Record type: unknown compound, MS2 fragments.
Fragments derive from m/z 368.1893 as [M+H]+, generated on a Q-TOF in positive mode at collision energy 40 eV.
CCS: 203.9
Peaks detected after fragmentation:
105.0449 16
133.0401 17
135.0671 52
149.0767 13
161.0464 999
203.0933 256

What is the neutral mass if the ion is [M+H]+? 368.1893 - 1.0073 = 367.1820 Da.
Elemental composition C20H22FN5O (+3.2 ppm, RDBE 12), picked from 48 formulas within 10 ppm.
Assigned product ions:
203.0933 C10H11N4O+, loss of C10H12FN
161.0464 C7H5N4O+, loss of C13H18FN
Pieces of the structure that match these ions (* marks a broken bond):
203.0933 *C(=O)Nc1cnc2c(cnn2C(C)C)c1
161.0464 *C(=O)Nc1cnc2c(cnn2*)c1
The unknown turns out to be 1-[1-(propan-2-yl)-1H-pyrazolo[3,4-b]pyridin-5-yl]-3-[(1r,3r)-3-(4-fluorophenyl)cyclobutyl]urea; its formula is C20H22FN5O and its SMILES is CC(C)n1ncc2cc(NC(=O)NC3CC(c4ccc(F)cc4)C3)cnc21.
